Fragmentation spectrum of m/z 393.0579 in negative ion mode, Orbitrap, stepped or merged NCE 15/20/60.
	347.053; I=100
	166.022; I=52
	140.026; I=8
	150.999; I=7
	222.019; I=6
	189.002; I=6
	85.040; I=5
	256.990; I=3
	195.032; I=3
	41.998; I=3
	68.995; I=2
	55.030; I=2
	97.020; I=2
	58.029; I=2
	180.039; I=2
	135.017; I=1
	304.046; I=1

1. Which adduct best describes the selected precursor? [M+HCOO]-
2. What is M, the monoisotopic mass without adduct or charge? 348.0601
3. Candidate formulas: C19H12F4S (+0.3 ppm), C11H17ClN6OS2 (+0.9 ppm), C13H12ClF3N4O2 (-1.1 ppm), C10H19Cl2FN4O2S (+2.1 ppm), C15H16Cl2F2N2O (-3.1 ppm); 63 CHNOPSFCl formulas within 5 ppm
4. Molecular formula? C13H12ClF3N4O2
5. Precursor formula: C14H13ClF3N4O4-
6. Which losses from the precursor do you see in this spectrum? CH2O2 (formic acid from the adduct) to 347.053
7. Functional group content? amide, benzene ring, trifluoromethyl, aryl chloride
8. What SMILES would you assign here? Cc1ccc(NC(=O)Cn2nc(C(F)(F)F)n(C)c2=O)cc1Cl
